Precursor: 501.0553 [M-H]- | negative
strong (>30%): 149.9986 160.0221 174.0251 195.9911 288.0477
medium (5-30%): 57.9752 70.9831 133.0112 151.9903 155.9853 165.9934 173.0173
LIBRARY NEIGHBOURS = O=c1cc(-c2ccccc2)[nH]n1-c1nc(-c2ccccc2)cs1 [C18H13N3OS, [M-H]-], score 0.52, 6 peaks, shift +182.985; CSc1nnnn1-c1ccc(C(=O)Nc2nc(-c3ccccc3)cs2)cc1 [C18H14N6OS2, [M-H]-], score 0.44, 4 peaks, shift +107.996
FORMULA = C24H15ClN6O3S
SMILES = O=c1c(N=Nc2ccc(Cl)c([N+](=O)[O-])c2)c(-c2ccccc2)[nH]n1-c1nc(-c2ccccc2)cs1
INSTRUMENT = Orbitrap ID-X
COLLISION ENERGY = NCE 60
